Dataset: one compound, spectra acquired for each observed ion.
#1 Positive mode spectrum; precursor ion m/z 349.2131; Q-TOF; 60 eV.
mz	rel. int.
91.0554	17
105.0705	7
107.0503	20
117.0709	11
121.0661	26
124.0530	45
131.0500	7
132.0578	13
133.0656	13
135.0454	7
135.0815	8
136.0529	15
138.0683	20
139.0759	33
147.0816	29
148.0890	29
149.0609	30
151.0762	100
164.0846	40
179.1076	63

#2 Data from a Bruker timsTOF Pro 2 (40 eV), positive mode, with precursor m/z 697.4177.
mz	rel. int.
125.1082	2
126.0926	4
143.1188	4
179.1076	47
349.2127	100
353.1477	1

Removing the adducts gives 348.2058 from 349.2131 as [M+H]+; 348.2052 from 697.4177 as [2M+H]+.
{"formula": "C19H28N2O4", "fragments": "from the [M+H]+ precursor, 179.1076 C11H15O2+; 164.0846 C10H12O2+; 147.0816 C10H11O+; 139.0759 C8H11O2+; 124.0530 C7H8O2+", "smiles": "COc1ccc(C(C)(C)C(=O)NC2CCC(=O)NC2(C)C)cc1OC"}
